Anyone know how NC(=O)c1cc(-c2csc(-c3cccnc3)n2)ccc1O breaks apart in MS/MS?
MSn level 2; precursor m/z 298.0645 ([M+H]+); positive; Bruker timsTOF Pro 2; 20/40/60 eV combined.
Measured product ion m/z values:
105.045:8
121.011:7
224.041:17 (C13H8N2S+)
225.048:27 (C13H9N2S+)
237.048:8 (C14H9N2S+)
253.043:38 (C14H9N2OS+)
281.038:100 (C15H9N2O2S+)
298.065:23 (C15H12N3O2S+)
